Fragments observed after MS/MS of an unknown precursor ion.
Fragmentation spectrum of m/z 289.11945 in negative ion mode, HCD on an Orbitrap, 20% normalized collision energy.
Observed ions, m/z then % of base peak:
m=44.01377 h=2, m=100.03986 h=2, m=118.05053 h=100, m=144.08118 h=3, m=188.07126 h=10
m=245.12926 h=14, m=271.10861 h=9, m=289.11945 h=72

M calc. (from [M-H]-): 289.11945 + 1.0073 = 290.1267 Da
Q: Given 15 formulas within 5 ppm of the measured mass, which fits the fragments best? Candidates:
C15H18N2O4 +0.2 ppm, 100%
C7H20ClFN6O3 -0.8 ppm, 96%
C12H19FN2O5 -3.7 ppm, 91%
C9H19N6O3P +3.8 ppm, 98%
C10H18F4N2O3 +4.7 ppm, 74%
Equal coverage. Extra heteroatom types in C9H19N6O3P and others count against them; C15H18N2O4 stands (+0.2 ppm, RDBE 8).
Explained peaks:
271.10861 C15H15N2O3-, loss of water (H2O)
245.12926 C14H17N2O2-, loss of carbon dioxide (CO2)
144.08118 C10H10N-, loss of C5H7NO4
118.05053 C4H8NO3-, loss of C11H9NO
Fragments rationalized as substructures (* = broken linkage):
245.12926 *C(CCO)NC(=O)Cn1c(C)cc2ccccc21
144.08118 *Cn1c(C)cc2ccccc21
118.05053 *NC(CCO)C(=O)O
It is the C15H18N2O4 compound drawn as Cc1cc2ccccc2n1CC(=O)NC(CCO)C(=O)O.
